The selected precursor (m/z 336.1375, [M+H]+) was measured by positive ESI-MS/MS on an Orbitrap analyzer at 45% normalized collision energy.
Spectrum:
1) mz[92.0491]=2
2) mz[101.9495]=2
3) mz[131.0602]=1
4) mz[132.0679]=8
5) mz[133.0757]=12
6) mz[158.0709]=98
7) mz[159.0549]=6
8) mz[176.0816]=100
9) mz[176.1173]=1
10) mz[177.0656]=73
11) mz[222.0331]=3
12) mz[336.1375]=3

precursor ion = C16H22N3O3S+
formula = C16H21N3O3S
groups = amide, sulfonamide, benzene ring, imidazole
smiles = Cn1cnc2cc(C(=O)NS(=O)(=O)CC3CCCCC3)ccc21
